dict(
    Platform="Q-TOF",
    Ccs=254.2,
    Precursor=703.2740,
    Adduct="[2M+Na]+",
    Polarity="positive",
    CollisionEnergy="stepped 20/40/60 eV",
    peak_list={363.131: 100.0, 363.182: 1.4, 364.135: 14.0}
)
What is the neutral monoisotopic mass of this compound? 340.1423. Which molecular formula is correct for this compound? C19H20N2O4. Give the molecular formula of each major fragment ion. 363.131 C19H20N2NaO4+.
